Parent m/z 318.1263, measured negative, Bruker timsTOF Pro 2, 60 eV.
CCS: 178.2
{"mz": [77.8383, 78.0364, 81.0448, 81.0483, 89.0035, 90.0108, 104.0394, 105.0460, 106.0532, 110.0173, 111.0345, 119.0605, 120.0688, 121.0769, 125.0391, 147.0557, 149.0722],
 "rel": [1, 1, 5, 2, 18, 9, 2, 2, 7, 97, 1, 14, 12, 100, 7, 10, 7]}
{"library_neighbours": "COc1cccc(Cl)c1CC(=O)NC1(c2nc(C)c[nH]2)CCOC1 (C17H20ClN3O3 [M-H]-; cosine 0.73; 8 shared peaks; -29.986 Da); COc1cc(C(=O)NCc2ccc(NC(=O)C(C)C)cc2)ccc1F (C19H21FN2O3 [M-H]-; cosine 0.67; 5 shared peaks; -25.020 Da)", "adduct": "[M-H]-", "neutral_mass": "319.1332", "candidate_formulas": "C16H18FN3O3 (+1.1 ppm), C11H22ClN7S (-3.2 ppm), C11H21N5O4S (+6.7 ppm), C11H24F2NO5P (-7.6 ppm); 43 CHNOPSFCl formulas within 10 ppm", "formula": "C16H18FN3O3", "smiles": "c1(C)c[nH]c(C2(NC(=O)c3ccc(F)c(OC)c3)CCOC2)n1"}
